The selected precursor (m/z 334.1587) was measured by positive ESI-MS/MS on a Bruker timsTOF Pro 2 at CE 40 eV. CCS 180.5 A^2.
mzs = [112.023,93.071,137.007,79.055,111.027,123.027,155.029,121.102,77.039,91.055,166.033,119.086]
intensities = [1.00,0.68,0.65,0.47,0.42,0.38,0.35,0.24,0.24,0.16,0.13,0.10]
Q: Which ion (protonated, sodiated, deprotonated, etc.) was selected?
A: [M+H]+
Q: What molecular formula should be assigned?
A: C17H23N3O2S
Q: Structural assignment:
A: NC(=O)NC(CC(=O)N1CC2(CCC2)C1C1CC1)c1cccs1
